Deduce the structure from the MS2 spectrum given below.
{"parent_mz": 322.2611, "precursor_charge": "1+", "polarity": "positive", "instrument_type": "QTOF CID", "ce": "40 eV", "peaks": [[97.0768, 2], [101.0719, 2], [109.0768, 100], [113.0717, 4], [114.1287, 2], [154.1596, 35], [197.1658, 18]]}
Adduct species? [M+H]+. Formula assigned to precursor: C17H32N5O+. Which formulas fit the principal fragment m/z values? 197.1658 C11H21N2O+; 154.1596 C10H20N+; 113.0717 C5H9N2O+; 109.0768 C6H9N2+. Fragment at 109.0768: C6H9N2+. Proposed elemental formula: C17H31N5O. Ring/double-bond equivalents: 5. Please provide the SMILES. Cc1c(CNC(=O)NC(C)CN2CC(C)CC(C)C2)cnn1C.
